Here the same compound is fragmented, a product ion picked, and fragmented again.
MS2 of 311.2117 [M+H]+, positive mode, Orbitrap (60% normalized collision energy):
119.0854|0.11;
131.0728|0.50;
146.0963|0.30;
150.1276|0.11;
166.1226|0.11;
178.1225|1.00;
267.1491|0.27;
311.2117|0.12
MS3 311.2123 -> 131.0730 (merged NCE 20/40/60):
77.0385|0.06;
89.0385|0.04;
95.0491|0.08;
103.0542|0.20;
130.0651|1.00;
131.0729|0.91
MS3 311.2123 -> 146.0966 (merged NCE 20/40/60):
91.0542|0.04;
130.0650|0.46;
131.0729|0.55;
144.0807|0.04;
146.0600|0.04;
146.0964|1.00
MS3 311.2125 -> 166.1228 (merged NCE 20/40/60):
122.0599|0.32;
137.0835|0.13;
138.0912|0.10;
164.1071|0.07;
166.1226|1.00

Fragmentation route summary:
C20H27N2O+ -(C11H18NO)-> C9H9N+
C20H27N2O+ -(C10H15NO)-> C10H12N+
C20H27N2O+ -(C10H11N)-> C10H16NO+
Provide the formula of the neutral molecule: C20H26N2O. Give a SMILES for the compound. c1c(N(CC)CC)ccc(C=Nc2c(C)cc(C)cc2C)c1O.
